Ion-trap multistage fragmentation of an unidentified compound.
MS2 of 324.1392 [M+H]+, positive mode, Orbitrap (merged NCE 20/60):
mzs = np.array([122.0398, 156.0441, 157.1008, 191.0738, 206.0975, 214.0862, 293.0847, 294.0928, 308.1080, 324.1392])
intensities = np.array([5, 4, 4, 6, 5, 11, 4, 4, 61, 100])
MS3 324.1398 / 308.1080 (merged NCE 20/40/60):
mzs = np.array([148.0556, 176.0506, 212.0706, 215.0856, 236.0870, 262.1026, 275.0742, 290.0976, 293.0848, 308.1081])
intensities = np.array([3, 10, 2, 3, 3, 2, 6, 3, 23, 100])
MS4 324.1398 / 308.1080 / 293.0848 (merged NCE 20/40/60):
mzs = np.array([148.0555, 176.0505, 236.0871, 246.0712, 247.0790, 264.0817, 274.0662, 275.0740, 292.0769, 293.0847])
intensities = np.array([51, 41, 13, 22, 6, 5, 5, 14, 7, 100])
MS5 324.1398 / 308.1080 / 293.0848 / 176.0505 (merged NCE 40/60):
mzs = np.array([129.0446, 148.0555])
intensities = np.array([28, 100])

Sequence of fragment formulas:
C20H19FNO2+, minus CH4 gives C19H15FNO2+, minus CH3 gives C18H12FNO2+, minus C8H5O gives C10H7FNO+
Formula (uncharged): C20H18FNO2
Proposed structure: CC(C)c1cc(O)c(-c2ccccc2)c(=O)n1-c1ccc(F)cc1
